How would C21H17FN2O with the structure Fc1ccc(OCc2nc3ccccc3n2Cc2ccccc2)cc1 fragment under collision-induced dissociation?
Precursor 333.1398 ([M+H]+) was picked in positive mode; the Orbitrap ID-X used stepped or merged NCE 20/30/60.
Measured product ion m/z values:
peak_mz | int | annotation
----- | ----- | -----
91.0538 | 812 | C7H7+
131.0599 | 147 | C8H7N2+
207.0916 | 152 | C14H11N2+
212.0490 | 31 | 
219.0919 | 60 | C15H11N2+
221.1073 | 999 | C15H13N2+
222.1152 | 633 | C15H14N2+
333.1397 | 559 | C21H18FN2O+
